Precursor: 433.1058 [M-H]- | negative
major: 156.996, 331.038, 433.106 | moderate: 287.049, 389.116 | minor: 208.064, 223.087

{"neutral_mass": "434.1148", "formula": "C20H22N2O7S", "fragments": "389.116 C19H21N2O5S-, 331.038 C15H11N2O5S-, 287.049 C14H11N2O3S-, 156.996 C6H5O3S-", "neutral_losses": "CO2 (carbon dioxide) to 389.116", "groups": "carboxylic acid, ester, amide, aniline nitrogen, sulfonamide, benzene ring", "smiles": "CC(C)(C)C(=O)Oc1ccc(S(=O)(=O)Nc2ccccc2C(=O)NCC(=O)O)cc1", "name": "Sivelestat", "instrument": "Orbitrap ID-X", "collision_energy": "NCE 20%"}
